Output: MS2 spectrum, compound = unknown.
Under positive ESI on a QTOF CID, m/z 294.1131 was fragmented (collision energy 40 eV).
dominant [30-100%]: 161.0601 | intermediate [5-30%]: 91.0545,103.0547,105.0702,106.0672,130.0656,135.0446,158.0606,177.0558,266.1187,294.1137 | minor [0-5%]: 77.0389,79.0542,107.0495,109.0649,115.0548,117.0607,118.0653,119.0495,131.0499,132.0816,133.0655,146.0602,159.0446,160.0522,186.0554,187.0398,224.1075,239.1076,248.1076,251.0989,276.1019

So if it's [M+H]+, the molecule itself is 294.1131 - 1.0073 = 293.1058 Da.
Mass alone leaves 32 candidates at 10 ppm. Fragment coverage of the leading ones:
C15H16FNO4 -1.7 ppm, 93%
C9H17FN5O3P +1.8 ppm, 93%
C18H15NO3 +2.2 ppm, 97%
C8H13F2N7O3 +3.5 ppm, 93%
Formula C18H15NO3 matches the most product ion signal (+2.2 ppm, 12 rings plus double bonds).
Candidate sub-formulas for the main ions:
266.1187 C17H16NO2+, loss of carbon monoxide (CO)
161.0601 C10H9O2+, loss of C8H7NO
158.0606 C10H8NO+, loss of C8H8O2
119.0495 C8H7O+, loss of C10H9NO2
106.0672 C7H8N+, loss of C11H8O3
103.0547 C8H7+, loss of C10H9NO3
91.0545 C7H7+, loss of C11H9NO3
Q: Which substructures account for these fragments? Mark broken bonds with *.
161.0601 *c1cc(=O)c2cc(C)ccc2o1
106.0672 *Nc1ccc(C)cc1
91.0545 *c1ccc(C)cc1
Verdict: Cc1ccc(NC(=O)c2cc(=O)c3cc(C)ccc3o2)cc1 (formula C18H15NO3).
